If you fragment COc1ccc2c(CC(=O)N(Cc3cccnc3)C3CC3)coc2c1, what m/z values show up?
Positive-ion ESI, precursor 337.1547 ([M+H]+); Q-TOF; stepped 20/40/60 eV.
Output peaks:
strong (>30%): 161.060 [C10H9O2+] 189.055 [C11H9O3+]
medium (5-30%): 92.050 [C6H6N+] 118.042 [C8H6O+] 133.065 [C9H9O+] 146.037 [C9H6O2+] 149.108 [C9H13N2+] 337.155 [C20H21N2O3+]
Collision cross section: 175.3
